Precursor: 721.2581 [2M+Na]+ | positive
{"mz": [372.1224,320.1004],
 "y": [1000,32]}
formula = C19H16FN5O
precursor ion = C38H32F2N10NaO2+
rdbe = 14
instrument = Bruker timsTOF Pro 2
collision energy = 40 eV
ccs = 270.6
